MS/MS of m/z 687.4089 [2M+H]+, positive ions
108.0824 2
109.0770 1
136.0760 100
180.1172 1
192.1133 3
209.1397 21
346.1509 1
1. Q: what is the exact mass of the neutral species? 343.2008
2. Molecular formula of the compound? C18H25N5O2
3. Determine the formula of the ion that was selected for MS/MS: C36H51N10O4+
4. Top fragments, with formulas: 209.1397 C10H17N4O+; 136.0760 C8H10NO+
5. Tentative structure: Cc1c(C2CN(C(=O)c3cc[nH]c3C(C)C)CC2C(N)=O)cnn1C
6. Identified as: (3R,4S)-4-(1,5-dimethyl-1H-pyrazol-4-yl)-1-[2-(propan-2-yl)-1H-pyrrole-3-carbonyl]pyrrolidine-3-carboxamide
7. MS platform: Bruker timsTOF Pro 2
8. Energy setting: 60 eV
9. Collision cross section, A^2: 272.1
